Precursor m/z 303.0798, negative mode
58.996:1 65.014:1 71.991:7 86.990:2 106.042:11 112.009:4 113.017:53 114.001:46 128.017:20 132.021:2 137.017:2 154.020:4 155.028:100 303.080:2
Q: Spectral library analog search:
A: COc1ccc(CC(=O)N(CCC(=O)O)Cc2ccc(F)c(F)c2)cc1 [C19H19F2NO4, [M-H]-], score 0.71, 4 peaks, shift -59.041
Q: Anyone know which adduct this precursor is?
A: [M-H]-
Q: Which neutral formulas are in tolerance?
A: C15H16N2O3S (-3.6 ppm), C9H21ClN2O5S (+3.6 ppm), C13H10F2N6O (-4.4 ppm); 29 CHNOPSFCl formulas within 5 ppm
Q: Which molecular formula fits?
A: C15H16N2O3S
Q: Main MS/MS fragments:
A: 155.028 C6H7N2OS-; 128.017 C5H6NOS-; 113.017 C4H5N2S-; 112.009 C4H4N2S-; 106.042 C7H6O-
Q: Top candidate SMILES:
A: COc1ccc(CC(=O)Nc2nc(C)c(C(C)=O)s2)cc1
Q: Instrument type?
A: Orbitrap ID-X
Q: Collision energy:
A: NCE 45%
